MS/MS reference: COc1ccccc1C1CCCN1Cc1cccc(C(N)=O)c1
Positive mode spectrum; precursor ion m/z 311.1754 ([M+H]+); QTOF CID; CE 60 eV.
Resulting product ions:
77.0395	54
79.0551	41
91.0552	100
103.0550	41
106.0662	84
107.0498	19
115.0550	23
116.0569	24
121.0656	69
127.0550	17
128.0627	32
129.0704	25
131.0500	76
134.0607	93
145.0654	22
146.0733	49
